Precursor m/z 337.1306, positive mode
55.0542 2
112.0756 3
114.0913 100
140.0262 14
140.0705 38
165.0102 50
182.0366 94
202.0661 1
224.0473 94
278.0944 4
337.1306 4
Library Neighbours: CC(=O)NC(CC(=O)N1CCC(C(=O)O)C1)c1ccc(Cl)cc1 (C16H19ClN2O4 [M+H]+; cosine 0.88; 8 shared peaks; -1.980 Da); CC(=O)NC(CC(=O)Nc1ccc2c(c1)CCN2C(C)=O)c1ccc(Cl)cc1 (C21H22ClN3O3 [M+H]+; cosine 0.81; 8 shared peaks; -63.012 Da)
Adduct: [M+H]+
Neutral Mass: 336.1241
Formula: C17H21ClN2O3
Rdbe: 8
Smiles: CC(=O)NC(CC(=O)N1CCOCC12CC2)c1ccc(Cl)cc1
Instrument: Orbitrap ID-X
Collision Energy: NCE 20
